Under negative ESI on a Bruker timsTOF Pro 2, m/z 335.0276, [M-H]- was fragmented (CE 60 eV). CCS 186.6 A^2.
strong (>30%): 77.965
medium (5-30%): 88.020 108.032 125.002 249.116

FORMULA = C12H14ClFN2O4S
FRAGMENTS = 77.965 NO2S-
RDBE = 6
SMILES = NS(=O)(=O)c1ccc(C(=O)N2CCOC(CF)C2)cc1Cl
